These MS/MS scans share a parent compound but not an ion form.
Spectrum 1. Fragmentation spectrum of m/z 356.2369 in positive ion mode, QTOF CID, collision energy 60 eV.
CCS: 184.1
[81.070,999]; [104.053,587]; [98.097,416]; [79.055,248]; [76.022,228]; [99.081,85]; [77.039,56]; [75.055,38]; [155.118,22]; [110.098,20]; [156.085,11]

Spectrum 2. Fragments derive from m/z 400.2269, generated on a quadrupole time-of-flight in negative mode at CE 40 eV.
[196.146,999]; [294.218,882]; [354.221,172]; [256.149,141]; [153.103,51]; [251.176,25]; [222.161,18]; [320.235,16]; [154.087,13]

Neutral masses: 355.2296 from 356.2369 as [M+H]+, 355.2287 from 400.2269 as [M+HCOO]-.
FORMULA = C18H33N3O2S
FRAGMENTS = from the [M+H]+ precursor, 104.053 C4H10NS+, 98.097 C6H12N+, 81.070 C6H9+, 79.055 C6H7+, 76.022 C2H6NS+
SMILES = CC(C)CCC(=O)NCC(=O)NCC1(N2CCSCC2)CCCC1
